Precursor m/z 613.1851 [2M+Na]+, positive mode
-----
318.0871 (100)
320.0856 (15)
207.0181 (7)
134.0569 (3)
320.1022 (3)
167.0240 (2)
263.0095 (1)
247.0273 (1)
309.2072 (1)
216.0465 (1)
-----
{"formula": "C15H18ClNO3", "rdbe": "7", "name": "2-[1-(2-chloro-4,5-dimethylbenzoyl)pyrrolidin-2-yl]acetic acid", "smiles": "c1c(C)c(C)cc(Cl)c1C(=O)N1CCCC1CC(=O)O", "instrument": "Bruker timsTOF Pro 2", "collision_energy": "60 eV", "ccs": "237.1"}
